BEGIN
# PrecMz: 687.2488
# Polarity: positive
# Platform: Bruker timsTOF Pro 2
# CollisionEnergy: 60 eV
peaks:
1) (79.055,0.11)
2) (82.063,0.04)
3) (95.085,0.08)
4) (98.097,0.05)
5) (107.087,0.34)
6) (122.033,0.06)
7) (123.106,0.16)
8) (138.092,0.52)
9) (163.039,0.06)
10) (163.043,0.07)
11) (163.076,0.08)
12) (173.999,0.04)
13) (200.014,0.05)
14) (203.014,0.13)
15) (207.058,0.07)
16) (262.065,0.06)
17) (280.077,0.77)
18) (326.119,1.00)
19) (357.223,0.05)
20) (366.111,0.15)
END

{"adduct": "[2M+H]+", "formula": "C14H21N3O5S", "smiles": "CCOC(=O)c1cn[nH]c1S(=O)(=O)N1CCC2CCC(O)C1C2"}
